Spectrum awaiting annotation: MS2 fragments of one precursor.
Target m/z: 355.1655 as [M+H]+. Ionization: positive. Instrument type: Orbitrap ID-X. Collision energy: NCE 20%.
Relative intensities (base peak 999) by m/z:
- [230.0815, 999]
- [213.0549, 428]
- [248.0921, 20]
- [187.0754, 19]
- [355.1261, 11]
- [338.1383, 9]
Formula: C20H22N2O4
Smiles: NC(=O)c1cccc(-c2cc(OC(=O)NC3CCCCC3)ccc2O)c1
